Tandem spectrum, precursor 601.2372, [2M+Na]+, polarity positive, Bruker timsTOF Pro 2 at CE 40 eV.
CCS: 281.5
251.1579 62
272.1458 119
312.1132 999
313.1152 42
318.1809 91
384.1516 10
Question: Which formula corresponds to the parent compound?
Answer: C15H16FN3O2
Question: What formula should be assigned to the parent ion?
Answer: C30H32F2N6NaO4+
Question: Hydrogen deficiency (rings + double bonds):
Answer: 9
